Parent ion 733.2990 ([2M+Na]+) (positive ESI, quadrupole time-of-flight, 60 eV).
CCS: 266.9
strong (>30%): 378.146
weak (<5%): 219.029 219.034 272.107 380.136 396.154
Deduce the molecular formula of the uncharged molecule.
C18H26ClNO4
Q: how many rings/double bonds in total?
6
